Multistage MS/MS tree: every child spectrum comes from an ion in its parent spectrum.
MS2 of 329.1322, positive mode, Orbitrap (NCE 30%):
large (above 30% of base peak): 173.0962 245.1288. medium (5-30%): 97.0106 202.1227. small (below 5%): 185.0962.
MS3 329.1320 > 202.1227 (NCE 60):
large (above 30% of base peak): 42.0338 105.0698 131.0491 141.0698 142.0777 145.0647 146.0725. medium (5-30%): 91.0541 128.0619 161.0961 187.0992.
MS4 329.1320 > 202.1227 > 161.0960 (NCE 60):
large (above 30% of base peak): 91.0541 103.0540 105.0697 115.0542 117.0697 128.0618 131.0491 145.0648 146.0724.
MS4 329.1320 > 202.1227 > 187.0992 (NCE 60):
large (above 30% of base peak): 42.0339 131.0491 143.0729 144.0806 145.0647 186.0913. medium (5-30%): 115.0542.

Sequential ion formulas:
C18H21N2O2S+ -(C5H5NOS)-> C13H16NO+ -(C2H3N)-> C11H13O+
C18H21N2O2S+ -(C5H5NOS)-> C13H16NO+ -(CH3)-> C12H13NO+
{"adduct": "[M+H]+", "formula": "C18H20N2O2S", "smiles": "Cc1cc2c(cc1C)C1CC(C)(O2)N(Cc2cccs2)C(=O)N1"}
